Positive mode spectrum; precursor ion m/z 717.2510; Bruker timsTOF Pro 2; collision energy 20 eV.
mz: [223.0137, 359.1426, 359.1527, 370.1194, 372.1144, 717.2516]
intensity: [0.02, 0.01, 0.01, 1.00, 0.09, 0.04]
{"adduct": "[2M+Na]+", "formula": "C17H21N3O3S", "precursor_ion": "C34H42N6NaO6S2+", "smiles": "Cc1ccc2c(c1)N(C(=O)c1[nH]c(C)c(S(N)(=O)=O)c1C)CCC2"}
